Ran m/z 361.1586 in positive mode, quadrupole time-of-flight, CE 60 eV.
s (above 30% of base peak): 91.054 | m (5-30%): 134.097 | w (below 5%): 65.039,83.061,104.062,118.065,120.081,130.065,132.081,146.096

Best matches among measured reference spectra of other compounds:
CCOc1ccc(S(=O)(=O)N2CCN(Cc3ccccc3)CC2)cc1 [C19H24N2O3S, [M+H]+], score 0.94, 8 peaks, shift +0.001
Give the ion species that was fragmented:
[M+H]+
Q: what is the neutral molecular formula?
C19H24N2O3S
Key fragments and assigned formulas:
134.097 C9H12N+, 91.054 C7H7+, 65.039 C5H5+
Motif-indicating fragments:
91.054 = benzyl/tropylium
Moieties:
methoxy, tertiary amine, sulfonamide, benzene ring, piperazine
Q: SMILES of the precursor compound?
COc1ccc(C)cc1S(=O)(=O)N1CCN(Cc2ccccc2)CC1
Chemical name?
1-benzyl-4-(2-methoxy-5-methylbenzenesulfonyl)piperazine
